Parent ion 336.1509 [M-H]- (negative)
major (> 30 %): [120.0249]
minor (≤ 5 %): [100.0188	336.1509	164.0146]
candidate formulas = C15H20F5N3 (+1.3 ppm), C20H20FN3O (-2.6 ppm), C22H24ClN (-4.6 ppm); 19 CHNOPSFCl formulas within 5 ppm
formula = C20H20FN3O
precursor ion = C20H19FN3O-
fragments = 120.0249 C7H3FN-; 100.0188 C7H2N-
smiles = c1cc(NC(=O)c2ccc(C#N)cc2F)ccc1N1CCCCC1C
instrument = Orbitrap ID-X
collision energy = 30% (normalized)
